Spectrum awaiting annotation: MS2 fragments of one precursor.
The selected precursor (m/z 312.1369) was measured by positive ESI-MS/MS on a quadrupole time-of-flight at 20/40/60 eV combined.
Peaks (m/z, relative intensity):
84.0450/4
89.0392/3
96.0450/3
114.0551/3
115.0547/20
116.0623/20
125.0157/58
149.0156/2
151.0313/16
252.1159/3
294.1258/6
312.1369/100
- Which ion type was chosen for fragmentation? [M+H]+
- Looking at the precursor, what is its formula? C16H23ClNO3+
- Seeing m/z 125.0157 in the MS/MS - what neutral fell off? C9H17NO3
- List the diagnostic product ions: 125.0157 = chlorobenzyl
- Formula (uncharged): C16H22ClNO3
- Key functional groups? carboxylic acid, alcohol, tertiary amine, benzene ring, aryl chloride
- 2D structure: O=C(O)CC(O)CN1CCCCCC1c1ccc(Cl)cc1
- Compound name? 4-[2-(4-chlorophenyl)azepan-1-yl]-3-hydroxybutanoic acid
